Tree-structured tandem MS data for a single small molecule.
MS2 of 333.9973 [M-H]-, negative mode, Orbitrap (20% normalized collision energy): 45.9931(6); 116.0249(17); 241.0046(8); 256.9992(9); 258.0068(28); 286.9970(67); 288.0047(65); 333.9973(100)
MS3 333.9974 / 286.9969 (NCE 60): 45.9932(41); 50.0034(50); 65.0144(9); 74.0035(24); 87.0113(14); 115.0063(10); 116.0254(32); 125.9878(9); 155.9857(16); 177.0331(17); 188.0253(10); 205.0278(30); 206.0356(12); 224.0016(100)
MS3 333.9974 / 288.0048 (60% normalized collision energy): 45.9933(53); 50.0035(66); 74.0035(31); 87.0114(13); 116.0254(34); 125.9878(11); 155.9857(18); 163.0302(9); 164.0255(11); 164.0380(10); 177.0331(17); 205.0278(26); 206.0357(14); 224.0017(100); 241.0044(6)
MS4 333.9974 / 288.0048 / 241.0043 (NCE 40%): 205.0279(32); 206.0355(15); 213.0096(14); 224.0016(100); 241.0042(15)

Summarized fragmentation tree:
C12H5ClN5O5-, minus HNO2 gives C12H4ClN4O3-
C12H5ClN5O5-, minus NO2 gives C12H5ClN4O3-, minus HNO2 gives C12H4ClN3O-
- Formula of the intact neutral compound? C12H6ClN5O5
- Structure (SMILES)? O=[N+]([O-])c1cc(Nc2ccc3nonc3c2[N+](=O)[O-])ccc1Cl
- Compound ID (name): HIF-2alpha-IN-3
